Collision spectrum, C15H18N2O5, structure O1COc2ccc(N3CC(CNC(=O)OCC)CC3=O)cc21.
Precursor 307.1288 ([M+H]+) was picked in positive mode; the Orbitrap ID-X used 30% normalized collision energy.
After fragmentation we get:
> 30 %	261.0866 [C13H13N2O4+]
5–30 %	235.1076 [C12H15N2O3+] 231.0762 [C12H11N2O3+] 307.1288 [C15H19N2O5+] 218.0810 [C12H12NO3+] 96.0441 [C5H6NO+] 98.0598 [C5H8NO+]
≤ 5 %	137.0469 [C7H7NO2+] 188.0704 [C11H10NO2+] 200.0704 [C12H10NO2+] 216.0653 [C12H10NO3+] 150.0547 [C8H8NO2+]
